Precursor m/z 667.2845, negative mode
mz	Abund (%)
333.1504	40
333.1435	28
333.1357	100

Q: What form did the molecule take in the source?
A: [2M-H]-
Q: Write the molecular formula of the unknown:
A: C16H22N4O2S
Q: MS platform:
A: Bruker timsTOF Pro 2
Q: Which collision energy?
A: 60 eV
Q: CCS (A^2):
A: 242.5
